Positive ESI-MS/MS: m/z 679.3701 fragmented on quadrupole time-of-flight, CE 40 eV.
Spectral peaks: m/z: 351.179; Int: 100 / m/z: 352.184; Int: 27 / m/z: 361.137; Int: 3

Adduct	[2M+Na]+
Neutral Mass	328.1899
Formula	C18H24N4O2
Fragments	351.179 C18H24N4NaO2+
